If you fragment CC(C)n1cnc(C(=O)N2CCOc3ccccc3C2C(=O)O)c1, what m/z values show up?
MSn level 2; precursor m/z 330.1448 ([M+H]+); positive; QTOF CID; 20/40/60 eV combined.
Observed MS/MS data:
# m/z,rel. int.,ion
137.072,100,C7H9N2O+
95.025,99,C4H3N2O+
148.076,63,C9H10NO+
284.140,42,C16H18N3O2+
330.145,41,C17H20N3O4+
180.114,20,C9H14N3O+
155.082,10,
94.041,5,C4H4N3+
CCS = 178.1
